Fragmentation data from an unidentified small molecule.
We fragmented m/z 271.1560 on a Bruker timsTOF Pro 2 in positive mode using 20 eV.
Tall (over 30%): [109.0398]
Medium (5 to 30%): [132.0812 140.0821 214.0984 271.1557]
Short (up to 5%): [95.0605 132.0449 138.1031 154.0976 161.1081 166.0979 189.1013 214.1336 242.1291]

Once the [M+H]+ adduct is accounted for, M = 271.1560 - 1.0073 = 270.1487 Da.
Within 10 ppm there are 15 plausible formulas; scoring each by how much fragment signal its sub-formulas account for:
C7H20ClFN8 +1.4 ppm, 87%
C12H19FN4O2 -1.8 ppm, 94%
C15H18N4O +2.5 ppm, 99%
C13H23N2O2P -3.7 ppm, 79%
C14H23ClN2O -4.3 ppm, 66%
Selected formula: C15H18N4O (error +2.5 ppm, RDBE 9).
Explaining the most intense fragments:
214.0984 C12H12N3O+, loss of C3H7N
166.0979 C8H12N3O+, loss of C7H7N
161.1081 C10H13N2+, loss of C5H6N2O
140.0821 C6H10N3O+, loss of C9H9N
132.0812 C9H10N+, loss of C6H9N3O
109.0398 C5H5N2O+, loss of C10H14N2
Result: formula C15H18N4O, SMILES CN1CCN(C(=O)c2cnn(C)c2)c2ccccc2C1
